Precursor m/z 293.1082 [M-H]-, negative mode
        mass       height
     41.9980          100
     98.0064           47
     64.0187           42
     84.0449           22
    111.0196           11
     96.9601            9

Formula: C13H18N4O2S
Diagnostic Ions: 41.9980 = cyanate
Smiles: CCc1onc(C)c1NC(=O)NC(C)c1ncc(C)s1
Instrument: Orbitrap ID-X
Collision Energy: 60% (normalized)
